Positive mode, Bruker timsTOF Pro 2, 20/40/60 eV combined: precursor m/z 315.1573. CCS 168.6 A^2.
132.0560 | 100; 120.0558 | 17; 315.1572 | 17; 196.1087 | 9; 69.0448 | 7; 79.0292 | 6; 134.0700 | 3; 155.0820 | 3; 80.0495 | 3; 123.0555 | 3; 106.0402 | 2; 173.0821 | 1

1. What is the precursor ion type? [M+H]+
2. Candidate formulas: C17H21F3O2 (+2.1 ppm), C15H18N6O2 (+2.9 ppm), C23H19F (+9.4 ppm), C20H18N4 (-9.9 ppm); 42 CHNOPSFCl formulas within 10 ppm
3. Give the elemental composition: C15H18N6O2
4. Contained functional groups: methoxy; tertiary amine; pyrrolidine; imidazole; pyrimidine
5. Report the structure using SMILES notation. COC1CC(c2nc(C)no2)N(Cc2cnc3ncccn23)C1
6. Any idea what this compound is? 5-[(2R,4R)-1-({imidazo[1,2-a]pyrimidin-3-yl}methyl)-4-methoxypyrrolidin-2-yl]-3-methyl-1,2,4-oxadiazole
